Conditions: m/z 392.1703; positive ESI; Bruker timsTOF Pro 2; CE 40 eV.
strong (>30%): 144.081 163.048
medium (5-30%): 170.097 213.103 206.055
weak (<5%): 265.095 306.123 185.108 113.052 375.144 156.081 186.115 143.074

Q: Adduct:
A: [M+H]+
Q: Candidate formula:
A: C19H20F3N5O
Q: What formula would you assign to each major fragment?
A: 375.144 C19H18F3N4O+; 213.103 C13H13N2O+; 206.055 C7H7F3N3O+; 163.048 C6H6F3N2+
Q: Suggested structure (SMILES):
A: Cn1cc(C(NC(=O)N2CCCn3c(cc4ccccc43)C2)C(F)(F)F)cn1
